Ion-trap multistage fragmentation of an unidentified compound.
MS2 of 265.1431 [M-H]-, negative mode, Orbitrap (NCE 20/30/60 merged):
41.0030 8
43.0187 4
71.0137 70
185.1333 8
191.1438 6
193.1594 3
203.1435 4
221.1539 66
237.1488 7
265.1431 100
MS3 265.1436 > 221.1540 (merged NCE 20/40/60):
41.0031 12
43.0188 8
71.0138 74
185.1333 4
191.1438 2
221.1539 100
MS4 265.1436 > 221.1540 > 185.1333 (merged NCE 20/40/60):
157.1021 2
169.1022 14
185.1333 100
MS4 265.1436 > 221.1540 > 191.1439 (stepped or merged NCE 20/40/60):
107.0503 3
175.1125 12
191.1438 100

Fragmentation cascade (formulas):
C15H21O4- -(CO2)-> C14H21O2- -(H4O2)-> C14H17-
C15H21O4- -(CO2)-> C14H21O2- -(CH2O)-> C13H19O-
Q: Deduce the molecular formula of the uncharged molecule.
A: C15H22O4
Q: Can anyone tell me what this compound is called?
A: 1,9b-dihydroxy-6,6,9a-trimethyl-1,5,5a,7,8,9-hexahydrobenzo[e][2]benzofuran-3-one
Q: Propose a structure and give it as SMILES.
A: CC1(C)CCCC2(C)C1CC=C1C(=O)OC(O)C12O
